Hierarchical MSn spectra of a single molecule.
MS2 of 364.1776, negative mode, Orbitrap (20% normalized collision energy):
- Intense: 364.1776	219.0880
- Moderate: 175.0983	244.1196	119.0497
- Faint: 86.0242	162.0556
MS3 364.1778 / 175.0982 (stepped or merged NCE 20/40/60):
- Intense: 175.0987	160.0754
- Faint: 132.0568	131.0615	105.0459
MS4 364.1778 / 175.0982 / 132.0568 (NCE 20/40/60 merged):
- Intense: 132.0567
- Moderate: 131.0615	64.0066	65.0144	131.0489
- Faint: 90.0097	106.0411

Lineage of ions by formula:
C20H22N5O2-, minus C11H11NO2 gives C9H11N4-, minus C2H5N gives C7H6N3-
Adduct	[M-H]-
Formula	C20H23N5O2
Smiles	C1CN(C(=O)c2cc(-c3c(C)nn(C)c3C)n[nH]2)CC(c2ccccc2)O1
